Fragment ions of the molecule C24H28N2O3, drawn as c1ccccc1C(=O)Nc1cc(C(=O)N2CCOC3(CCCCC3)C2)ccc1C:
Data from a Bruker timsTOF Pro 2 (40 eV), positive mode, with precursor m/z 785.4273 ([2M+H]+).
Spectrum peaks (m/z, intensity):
238.0869: 9 "C15H12NO2+" | 299.1398: 24 "C17H19N2O3+" | 393.2182: 100 "C24H29N2O3+"
CCS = 280.2
